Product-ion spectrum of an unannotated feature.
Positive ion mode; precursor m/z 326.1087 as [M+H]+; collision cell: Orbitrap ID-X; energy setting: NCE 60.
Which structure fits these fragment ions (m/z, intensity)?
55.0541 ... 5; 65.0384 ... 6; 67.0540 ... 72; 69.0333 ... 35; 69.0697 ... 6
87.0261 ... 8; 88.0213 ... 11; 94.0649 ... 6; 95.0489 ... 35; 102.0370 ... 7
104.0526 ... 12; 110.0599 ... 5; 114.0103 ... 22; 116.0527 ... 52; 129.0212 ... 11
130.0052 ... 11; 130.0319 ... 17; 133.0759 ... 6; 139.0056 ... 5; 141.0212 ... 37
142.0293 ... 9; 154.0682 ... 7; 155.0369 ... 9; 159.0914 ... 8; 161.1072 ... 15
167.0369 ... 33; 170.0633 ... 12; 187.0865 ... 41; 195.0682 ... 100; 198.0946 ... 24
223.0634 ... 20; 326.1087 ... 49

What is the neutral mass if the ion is [M+H]+? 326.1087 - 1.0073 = 325.1014 Da.
5 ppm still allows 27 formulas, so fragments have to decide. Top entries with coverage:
C14H20N3O2PS +0.1 ppm, 96%
C15H20ClN3OS -0.4 ppm, 100%
C11H21FN3O3PS -3.4 ppm, 92%
Fragment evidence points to C15H20ClN3OS; deviation -0.4 ppm, 7 rings plus double bonds.
Fragment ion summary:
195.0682 C10H12ClN2+, loss of C5H9NOS
187.0865 C11H11N2O+, loss of C4H10ClNS
141.0212 C6H6ClN2+, loss of C9H15NOS
116.0527 C5H10NS+, loss of C10H11ClN2O
95.0489 C6H7O+, loss of C9H14ClN3S
69.0333 C4H5O+, loss of C11H16ClN3S
67.0540 C5H7+, loss of C10H14ClN3OS
Which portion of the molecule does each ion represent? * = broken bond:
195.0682 *C1CCCN(c2ccncc2Cl)C1
187.0865 *C(=O)C1CCCN(c2ccncc2*)C1
Spectrum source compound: O=C(C1CCCN(c2ccncc2Cl)C1)N1CCSCC1, C15H20ClN3OS.
